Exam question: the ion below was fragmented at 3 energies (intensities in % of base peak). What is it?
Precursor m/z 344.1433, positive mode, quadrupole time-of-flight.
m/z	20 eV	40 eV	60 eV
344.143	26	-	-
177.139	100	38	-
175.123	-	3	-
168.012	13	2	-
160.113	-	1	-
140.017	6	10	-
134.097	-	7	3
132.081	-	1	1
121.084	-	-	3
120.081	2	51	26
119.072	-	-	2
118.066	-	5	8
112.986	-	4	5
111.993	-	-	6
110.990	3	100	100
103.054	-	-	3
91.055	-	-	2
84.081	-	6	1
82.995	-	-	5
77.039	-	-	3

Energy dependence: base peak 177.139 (C11H17N2+) at low CE -> 110.990 (C5H3OS+) at high CE.
Which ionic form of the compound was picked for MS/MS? [M+H]+
Annotated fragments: 177.139 C11H17N2+; 168.012 C7H6NO2S+; 120.081 C8H10N+; 110.990 C5H3OS+
Identify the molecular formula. C18H21N3O2S
Propose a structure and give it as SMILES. CC1CN(C(=O)CNC(=O)c2cccs2)CCN1c1ccccc1
